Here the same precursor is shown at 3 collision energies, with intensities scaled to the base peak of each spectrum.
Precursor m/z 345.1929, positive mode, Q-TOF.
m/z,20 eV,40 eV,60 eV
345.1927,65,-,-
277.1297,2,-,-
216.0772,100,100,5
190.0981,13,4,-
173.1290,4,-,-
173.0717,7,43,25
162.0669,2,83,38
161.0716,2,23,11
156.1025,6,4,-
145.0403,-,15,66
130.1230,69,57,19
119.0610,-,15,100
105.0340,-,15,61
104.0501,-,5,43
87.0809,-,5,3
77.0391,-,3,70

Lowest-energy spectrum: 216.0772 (C11H10N3O2+) on top. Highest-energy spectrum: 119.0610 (C7H7N2+) on top.
Adduct	[M+H]+
Formula	C18H24N4O3
Smiles	CCC1(C)CN(C(=O)NCCc2nnc(-c3ccccc3)o2)CCO1
